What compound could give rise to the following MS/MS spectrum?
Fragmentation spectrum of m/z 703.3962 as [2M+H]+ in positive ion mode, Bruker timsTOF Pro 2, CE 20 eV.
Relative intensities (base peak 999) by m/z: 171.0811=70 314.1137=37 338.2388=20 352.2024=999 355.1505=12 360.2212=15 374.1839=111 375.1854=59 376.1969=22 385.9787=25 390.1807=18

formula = C21H25N3O2
smiles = CC(C)C(NC(=O)C1CC12CCc1ccccc12)c1nc(C2CC2)no1
